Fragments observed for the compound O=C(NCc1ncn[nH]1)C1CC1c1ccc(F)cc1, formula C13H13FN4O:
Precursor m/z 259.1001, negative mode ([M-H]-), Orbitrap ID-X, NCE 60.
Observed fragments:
mz:
41.9981 68.0249 97.0514 98.0355 41.0140 133.0453
RelativeIntensity:
1.00 0.23 0.06 0.03 0.03 0.02
